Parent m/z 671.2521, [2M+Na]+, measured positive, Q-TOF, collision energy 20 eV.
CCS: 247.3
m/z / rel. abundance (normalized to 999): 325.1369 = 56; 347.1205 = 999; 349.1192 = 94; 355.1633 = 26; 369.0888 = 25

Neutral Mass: 324.1308
Formula: C16H21FN2O2S
